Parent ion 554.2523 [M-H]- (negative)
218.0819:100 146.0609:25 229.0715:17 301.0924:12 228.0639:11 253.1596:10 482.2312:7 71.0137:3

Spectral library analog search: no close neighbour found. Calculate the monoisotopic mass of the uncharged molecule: 555.2596. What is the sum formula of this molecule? C32H36F3NO4. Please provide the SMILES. c1(C(CCC(F)(F)F)Oc2cc(C)c(-c3ccc(C(C)(C)C)cc3)c(C)c2)ccc(C(=O)NCCC(=O)O)cc1. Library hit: Adomeglivant. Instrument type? Orbitrap ID-X. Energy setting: NCE 45.
